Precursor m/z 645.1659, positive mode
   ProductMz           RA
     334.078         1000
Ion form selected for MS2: [2M+Na]+. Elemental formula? C14H12F3N3O2. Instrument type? Bruker timsTOF Pro 2. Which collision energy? 20 eV. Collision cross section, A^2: 240.5.
